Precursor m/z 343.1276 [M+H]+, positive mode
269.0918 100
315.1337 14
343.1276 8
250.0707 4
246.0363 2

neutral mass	342.1216
candidate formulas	C11H21ClF2N6S (-0.5 ppm), C10H22N4O7S (-1.7 ppm), C15H22ClF3O3 (-1.9 ppm), C16H20F2N2O2S (-3.0 ppm), C18H18N2O5 (-3.6 ppm); 39 CHNOPSFCl formulas within 5 ppm
formula	C18H18N2O5
fragments	315.1337 C17H19N2O4+, 269.0918 C15H13N2O3+, 250.0707 C12H12NO5+
smiles	CCOC(=O)C1=C(N)OC(C)=C(C(C)=O)C12C(=O)Nc1ccccc12
instrument	Orbitrap ID-X
collision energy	NCE 15
